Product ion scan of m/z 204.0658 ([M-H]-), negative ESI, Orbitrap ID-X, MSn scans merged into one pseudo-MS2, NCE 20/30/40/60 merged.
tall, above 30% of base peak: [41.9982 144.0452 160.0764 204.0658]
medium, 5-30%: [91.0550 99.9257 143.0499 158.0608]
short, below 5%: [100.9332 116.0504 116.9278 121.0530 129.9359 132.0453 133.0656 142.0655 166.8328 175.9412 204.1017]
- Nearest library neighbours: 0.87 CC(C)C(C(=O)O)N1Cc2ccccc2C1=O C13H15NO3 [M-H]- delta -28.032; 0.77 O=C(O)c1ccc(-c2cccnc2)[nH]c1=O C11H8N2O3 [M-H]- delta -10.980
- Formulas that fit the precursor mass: C5H12N5O2P (+1.0 ppm), C9H13F2NS (-2.9 ppm), C11H11NO3 (-4.0 ppm); 5 CHNOPSFCl formulas within 5 ppm
- Give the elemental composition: C11H11NO3
- Note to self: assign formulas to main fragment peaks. 160.0764 C10H10NO-; 144.0452 C9H6NO-; 41.9982 CNO-
- Annotation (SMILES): O=C1c2ccccc2CN1C(C)C(=O)O
